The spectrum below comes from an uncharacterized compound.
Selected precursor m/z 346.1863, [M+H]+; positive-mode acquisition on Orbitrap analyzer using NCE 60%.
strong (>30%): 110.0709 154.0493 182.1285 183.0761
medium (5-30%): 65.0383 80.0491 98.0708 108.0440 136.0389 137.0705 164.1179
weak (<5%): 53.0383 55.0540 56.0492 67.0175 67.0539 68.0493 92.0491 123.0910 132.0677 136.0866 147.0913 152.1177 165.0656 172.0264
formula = C17H23N5O3
smiles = Cc1nn(C)c(=O)c(C(=O)Nc2cc(C3CCCOC3)nn2C)c1C
